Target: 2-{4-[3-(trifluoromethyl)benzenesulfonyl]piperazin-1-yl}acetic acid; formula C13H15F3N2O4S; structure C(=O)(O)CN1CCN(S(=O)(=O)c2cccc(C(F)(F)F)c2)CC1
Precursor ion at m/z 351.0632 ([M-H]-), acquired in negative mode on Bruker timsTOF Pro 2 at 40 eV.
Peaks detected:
+++ (>30%): 208.9881 145.0280
++ (5-30%): 307.0759 [C12H14F3N2O2S-] 223.9969 186.0526 161.0215 160.0405 159.0426
CCS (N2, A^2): 179.6
